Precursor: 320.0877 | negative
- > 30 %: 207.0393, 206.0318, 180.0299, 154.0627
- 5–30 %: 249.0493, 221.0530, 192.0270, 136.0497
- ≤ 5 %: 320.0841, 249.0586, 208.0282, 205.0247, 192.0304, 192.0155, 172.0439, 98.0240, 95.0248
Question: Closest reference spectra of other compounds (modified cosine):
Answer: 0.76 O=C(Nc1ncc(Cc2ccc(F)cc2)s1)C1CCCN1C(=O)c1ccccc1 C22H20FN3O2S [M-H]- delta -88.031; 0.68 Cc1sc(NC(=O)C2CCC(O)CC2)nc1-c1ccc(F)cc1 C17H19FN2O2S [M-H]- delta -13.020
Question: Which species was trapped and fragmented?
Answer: [M-H]-
Question: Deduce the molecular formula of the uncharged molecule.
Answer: C15H16FN3O2S
Question: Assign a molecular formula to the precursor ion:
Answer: C15H15FN3O2S-
Question: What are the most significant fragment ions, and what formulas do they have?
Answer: 207.0393 C10H8FN2S-, 206.0318 C10H7FN2S-, 205.0247 C10H6FN2S-, 192.0304 C10H7FNS-, 180.0299 C9H7FNS-
Question: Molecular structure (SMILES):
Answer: Cc1sc(NC(=O)C2CC(O)CN2)nc1-c1ccc(F)cc1
Question: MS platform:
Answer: Bruker timsTOF Pro 2
Question: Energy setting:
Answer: 40 eV
Question: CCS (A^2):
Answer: 178.0
